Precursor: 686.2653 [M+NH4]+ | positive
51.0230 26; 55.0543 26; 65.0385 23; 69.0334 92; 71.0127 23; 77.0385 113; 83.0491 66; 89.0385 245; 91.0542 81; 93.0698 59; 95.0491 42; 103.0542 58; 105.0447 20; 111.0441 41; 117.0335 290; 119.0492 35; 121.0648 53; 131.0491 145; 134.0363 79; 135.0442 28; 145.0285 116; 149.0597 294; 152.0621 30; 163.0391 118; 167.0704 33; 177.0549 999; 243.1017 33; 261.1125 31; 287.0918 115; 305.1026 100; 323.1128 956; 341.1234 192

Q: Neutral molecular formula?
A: C31H40O16
Q: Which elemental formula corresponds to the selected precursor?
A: C31H44NO16+
Q: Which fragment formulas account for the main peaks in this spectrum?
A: 323.1128 C16H19O7+, 177.0549 C10H9O3+, 149.0597 C9H9O2+
Q: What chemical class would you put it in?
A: Lipids and lipid-like molecules > Prenol lipids > Terpene glycosides
Q: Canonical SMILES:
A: COc1ccc(C=CC(=O)OC2C(C)OC(OC3C=C(CO)C4C(OC5OC(CO)C(O)C(O)C5O)OC=CC34)C(O)C2O)cc1O
Q: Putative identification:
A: Scropheanoside I
Q: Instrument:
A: Orbitrap ID-X, MSn scans merged into one pseudo-MS2
Q: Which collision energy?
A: merged NCE 15/20/40/60
